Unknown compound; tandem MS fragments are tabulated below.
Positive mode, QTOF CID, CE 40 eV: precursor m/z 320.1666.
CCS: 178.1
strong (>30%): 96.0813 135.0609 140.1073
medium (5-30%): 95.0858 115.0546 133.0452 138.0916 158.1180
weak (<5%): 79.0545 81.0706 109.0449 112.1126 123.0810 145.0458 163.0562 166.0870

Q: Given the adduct [M+H]+, what is the neutral mass? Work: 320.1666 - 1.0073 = 319.1593 Da.
Exam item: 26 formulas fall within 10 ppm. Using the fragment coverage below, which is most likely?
C11H22FN7OS +0.8 ppm, 89%
C18H22FNO3 +3.0 ppm, 98%
C12H23FN5O2P +6.2 ppm, 98%
C11H19F2N7O2 +7.8 ppm, 92%
C13H20F3N5O -8.4 ppm, 90%
Fragment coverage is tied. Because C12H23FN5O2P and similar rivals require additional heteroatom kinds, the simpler C18H22FNO3 is chosen (+3.0 ppm; RDBE 8).
What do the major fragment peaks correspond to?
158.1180 C8H16NO2+, loss of C10H7FO
140.1073 C8H14NO+, loss of C10H9FO2
138.0916 C8H12NO+, loss of C10H11FO2
135.0609 C9H8F+, loss of C9H15NO3
133.0452 C9H6F+, loss of C9H17NO3
123.0810 C8H11O+, loss of C10H12FNO2
115.0546 C9H7+, loss of C9H16FNO3
96.0813 C6H10N+, loss of C12H13FO3
95.0858 C7H11+, loss of C11H12FNO3
Confirmed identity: 3-{1-[4-(4-fluorophenyl)but-3-enoyl]piperidin-3-yl}propanoic acid, C18H22FNO3, O=C(O)CCC1CCCN(C(=O)CC=Cc2ccc(F)cc2)C1
